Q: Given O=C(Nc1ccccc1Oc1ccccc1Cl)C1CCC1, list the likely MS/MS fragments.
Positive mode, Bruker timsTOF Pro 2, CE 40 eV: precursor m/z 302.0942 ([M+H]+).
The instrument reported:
93.0577, 1000 <C6H7N+>
185.0841, 631 <C12H11NO+>
108.0446, 408 <C6H6NO+>
220.0524, 342 <C12H11ClNO+>
80.0500, 127 <C5H6N+>
184.0769, 116 <C12H10NO+>
83.0492, 59 <C5H7O+>
92.0497, 57 <C6H6N+>
156.0812, 48 <C11H10N+>
106.0652, 41 <C7H8N+>
157.0883, 32 <C11H11N+>
127.0200, 23 <C9H3O+>
256.0540, 21 <C15H11ClNO+>
